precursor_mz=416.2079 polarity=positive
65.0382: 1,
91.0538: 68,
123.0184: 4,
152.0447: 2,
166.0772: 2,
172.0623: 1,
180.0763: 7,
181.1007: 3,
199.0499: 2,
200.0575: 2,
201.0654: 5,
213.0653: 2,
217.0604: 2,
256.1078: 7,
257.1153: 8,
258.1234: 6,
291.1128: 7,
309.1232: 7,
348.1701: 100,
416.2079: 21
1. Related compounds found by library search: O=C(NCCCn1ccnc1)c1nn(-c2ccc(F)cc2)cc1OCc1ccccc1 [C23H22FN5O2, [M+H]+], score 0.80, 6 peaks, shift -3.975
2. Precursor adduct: [M+H]+
3. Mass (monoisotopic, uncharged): 415.2008
4. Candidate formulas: C16H26F5N5O2 (-0.1 ppm), C24H25N5O2 (-0.5 ppm), C24H33NOS2 (+0.6 ppm), C18H31Cl2N7 (-2.8 ppm); 44 CHNOPSFCl formulas within 5 ppm
5. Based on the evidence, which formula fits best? C24H25N5O2
6. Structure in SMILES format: O=C(NCCCn1ccnc1)c1cn(Cc2ccccc2)nc1OCc1ccccc1
7. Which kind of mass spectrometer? Orbitrap ID-X
8. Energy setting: NCE 20/30/60 merged
